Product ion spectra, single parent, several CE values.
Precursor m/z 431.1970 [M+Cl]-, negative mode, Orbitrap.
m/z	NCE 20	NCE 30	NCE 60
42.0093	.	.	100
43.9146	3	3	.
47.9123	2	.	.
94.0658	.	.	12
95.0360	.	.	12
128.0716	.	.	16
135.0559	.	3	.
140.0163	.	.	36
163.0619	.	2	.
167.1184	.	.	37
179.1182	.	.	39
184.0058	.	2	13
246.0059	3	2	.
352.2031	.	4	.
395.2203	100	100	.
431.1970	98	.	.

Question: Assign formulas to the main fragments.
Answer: 395.2203 C21H27N6O2-; 179.1182 C10H15N2O-; 167.1184 C9H15N2O-; 95.0360 C3H3N4-; 94.0658 C6H8N-
Question: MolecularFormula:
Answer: C21H28N6O2
Question: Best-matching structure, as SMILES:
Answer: O=C(NC1CCN(C(=O)CCc2ccccc2)CC1)C1CCc2nnnn2CC1
